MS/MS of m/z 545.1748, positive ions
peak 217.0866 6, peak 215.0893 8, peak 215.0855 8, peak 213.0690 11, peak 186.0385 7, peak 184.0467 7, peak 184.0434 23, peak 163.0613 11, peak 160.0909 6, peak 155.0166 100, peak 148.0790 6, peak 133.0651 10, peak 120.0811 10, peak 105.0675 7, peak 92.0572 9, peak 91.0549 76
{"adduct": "[2M+H]+", "neutral_mass": "272.0831", "formula": "C11H16N2O4S", "precursor_ion": "C22H33N4O8S2+", "rdbe": "5", "name": "2-methoxy-N-{[3-(methylsulfamoyl)phenyl]methyl}acetamide", "smiles": "c1cc(CNC(=O)COC)cc(S(=O)(=O)NC)c1", "instrument": "Bruker timsTOF Pro 2", "collision_energy": "60 eV", "ccs": "214.2"}
